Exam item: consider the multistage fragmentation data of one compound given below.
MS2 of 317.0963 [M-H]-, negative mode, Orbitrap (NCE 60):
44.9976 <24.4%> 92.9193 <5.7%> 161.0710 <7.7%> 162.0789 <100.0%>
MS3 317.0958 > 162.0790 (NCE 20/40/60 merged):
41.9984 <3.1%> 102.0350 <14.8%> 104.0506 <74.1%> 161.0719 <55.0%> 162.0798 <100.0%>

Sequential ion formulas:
C16H17N2O3S- -(C7H7O2S)-> C9H10N2O-
{"formula": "C16H18N2O3S", "smiles": "CNC(=O)Cc1ccc(NS(=O)(=O)Cc2ccccc2)cc1"}
